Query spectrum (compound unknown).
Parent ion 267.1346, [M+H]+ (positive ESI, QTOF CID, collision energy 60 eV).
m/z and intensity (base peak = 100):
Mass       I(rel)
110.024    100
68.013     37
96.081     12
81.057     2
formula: C13H18N2O4
smiles: Cc1ocnc1C(=O)N1CCCC(CCC(=O)O)C1
name: 3-[1-(5-methyl-1,3-oxazole-4-carbonyl)piperidin-3-yl]propanoic acid
